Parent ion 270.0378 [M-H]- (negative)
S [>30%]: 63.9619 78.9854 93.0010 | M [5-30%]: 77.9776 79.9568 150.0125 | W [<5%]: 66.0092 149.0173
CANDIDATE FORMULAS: C10H13N3O2S2 (+0.6 ppm), C7H9ClF3N5O (+1.1 ppm), C10H5N7O3 (-1.1 ppm), C9H15ClFNO3S (+2.1 ppm); 17 CHNOPSFCl formulas within 5 ppm
FORMULA: C10H13N3O2S2
GROUPS: sulfone, thiophene, pyrimidine
SMILES: CC(CS(C)(=O)=O)Nc1ncnc2ccsc12
INSTRUMENT: Orbitrap ID-X
COLLISION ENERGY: NCE 60%
